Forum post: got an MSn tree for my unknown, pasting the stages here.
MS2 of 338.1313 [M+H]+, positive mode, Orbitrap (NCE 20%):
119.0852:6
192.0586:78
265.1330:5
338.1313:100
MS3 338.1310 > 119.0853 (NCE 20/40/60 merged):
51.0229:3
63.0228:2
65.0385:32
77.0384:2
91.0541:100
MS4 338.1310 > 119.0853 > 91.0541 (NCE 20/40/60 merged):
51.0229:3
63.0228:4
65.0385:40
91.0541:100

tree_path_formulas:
C19H20N3OS+ -(C10H9N3OS)-> C9H11+ -(C2H4)-> C7H7+
{"formula": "C19H19N3OS", "smiles": "CCC(C(=O)N(C)c1nnc(-c2ccccc2)s1)c1ccccc1"}
